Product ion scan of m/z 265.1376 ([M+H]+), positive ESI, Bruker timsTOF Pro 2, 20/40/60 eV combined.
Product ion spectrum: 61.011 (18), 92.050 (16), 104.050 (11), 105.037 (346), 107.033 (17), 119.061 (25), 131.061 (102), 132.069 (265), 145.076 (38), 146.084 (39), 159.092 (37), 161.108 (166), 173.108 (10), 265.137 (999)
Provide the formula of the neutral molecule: C14H20N2OS
Structure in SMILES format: CCCc1nc2ccccc2n1CC(O)CSC
